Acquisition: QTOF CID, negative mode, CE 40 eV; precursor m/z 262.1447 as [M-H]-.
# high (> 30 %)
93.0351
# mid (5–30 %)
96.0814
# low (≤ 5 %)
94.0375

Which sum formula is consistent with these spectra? C15H21NO3
Compound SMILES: C(COc1ccccc1C(=O)O)N1CCCCC1C
